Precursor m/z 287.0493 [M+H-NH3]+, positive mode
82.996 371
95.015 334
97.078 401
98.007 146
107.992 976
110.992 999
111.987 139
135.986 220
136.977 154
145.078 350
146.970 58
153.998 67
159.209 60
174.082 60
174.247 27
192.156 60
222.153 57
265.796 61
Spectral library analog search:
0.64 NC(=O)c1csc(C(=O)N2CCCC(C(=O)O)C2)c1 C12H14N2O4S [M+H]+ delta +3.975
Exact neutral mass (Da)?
303.0678
Which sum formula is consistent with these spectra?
C14H13N3O3S
Product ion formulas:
135.986 C6H2NOS+; 110.992 C5H3OS+; 107.992 C5H2NS+; 98.007 C4H4NS+; 82.996 C4H3S+
Substructures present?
amide; benzene ring; thiophene
Annotated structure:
NC(=O)c1csc(C(=O)NC(C(N)=O)c2ccccc2)c1
Instrument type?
Bruker timsTOF Pro 2
Collision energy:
60 eV
CCS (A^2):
171.8
